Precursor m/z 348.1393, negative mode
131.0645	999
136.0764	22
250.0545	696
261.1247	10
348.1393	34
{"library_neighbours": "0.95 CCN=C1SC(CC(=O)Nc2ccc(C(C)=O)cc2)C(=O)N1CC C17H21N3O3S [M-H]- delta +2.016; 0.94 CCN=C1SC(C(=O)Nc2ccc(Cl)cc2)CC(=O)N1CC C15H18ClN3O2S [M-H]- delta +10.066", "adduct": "[M-H]-", "formula": "C17H23N3O3S", "smiles": "CCN=C1SC(C(=O)Nc2cccc(OCC)c2)CC(=O)N1CC", "name": "N-(3-ethoxyphenyl)-3-ethyl-2-(ethylimino)-4-oxo-1,3-thiazinane-6-carboxamide", "instrument": "Orbitrap ID-X", "collision_energy": "15% (normalized)"}
